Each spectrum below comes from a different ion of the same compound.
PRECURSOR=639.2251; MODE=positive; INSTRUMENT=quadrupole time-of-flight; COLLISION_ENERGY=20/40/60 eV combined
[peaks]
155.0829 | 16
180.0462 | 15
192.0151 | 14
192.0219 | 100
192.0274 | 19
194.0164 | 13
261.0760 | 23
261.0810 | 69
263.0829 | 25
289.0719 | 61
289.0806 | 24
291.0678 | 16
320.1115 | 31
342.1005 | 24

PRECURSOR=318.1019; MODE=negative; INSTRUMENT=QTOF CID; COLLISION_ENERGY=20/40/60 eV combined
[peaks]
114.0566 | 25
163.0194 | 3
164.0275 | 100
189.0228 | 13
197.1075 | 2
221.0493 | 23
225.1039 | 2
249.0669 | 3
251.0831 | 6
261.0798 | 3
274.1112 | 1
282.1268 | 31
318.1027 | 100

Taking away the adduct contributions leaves 319.1089 from 639.2251 as [2M+H]+; 319.1092 from 318.1019 as [M-H]-.
FORMULA: C16H18ClN3O2
FRAGMENTS: from the [2M+H]+ precursor, 192.0219 C10H7ClNO+, 180.0462 C12H6NO+, 155.0829 C7H11N2O2+
SMILES: CNC(=O)C1CCCN1C(=O)c1[nH]c2ccc(C)cc2c1Cl
NAME: (2S)-1-(3-chloro-5-methyl-1H-indole-2-carbonyl)-N-methylpyrrolidine-2-carboxamide
